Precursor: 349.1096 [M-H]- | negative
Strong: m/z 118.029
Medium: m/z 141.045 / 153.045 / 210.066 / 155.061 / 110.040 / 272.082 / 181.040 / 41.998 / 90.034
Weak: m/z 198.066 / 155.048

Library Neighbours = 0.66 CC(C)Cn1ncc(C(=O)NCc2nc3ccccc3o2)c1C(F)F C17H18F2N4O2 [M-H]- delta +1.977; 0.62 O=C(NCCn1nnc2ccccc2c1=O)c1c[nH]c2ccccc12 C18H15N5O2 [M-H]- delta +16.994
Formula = C19H15FN4O2
Diagnostic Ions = 41.998 = cyanate
Smiles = Cc1nnc(-c2ccc3ccn(CC(=O)Nc4ccccc4F)c3c2)o1
Instrument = Orbitrap ID-X
Collision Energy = NCE 60%
